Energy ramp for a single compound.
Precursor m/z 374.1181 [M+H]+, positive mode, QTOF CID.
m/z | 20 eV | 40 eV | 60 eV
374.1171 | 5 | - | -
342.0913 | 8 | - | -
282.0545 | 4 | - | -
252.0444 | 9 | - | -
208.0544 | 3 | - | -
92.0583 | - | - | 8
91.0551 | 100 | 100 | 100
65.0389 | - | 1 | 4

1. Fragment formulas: 91.0551 C7H7+
2. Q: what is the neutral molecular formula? C18H19N3O4S
3. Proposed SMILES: COCCN(Cc1ccccc1)C(=O)Cn1nc(-c2cccs2)oc1=O
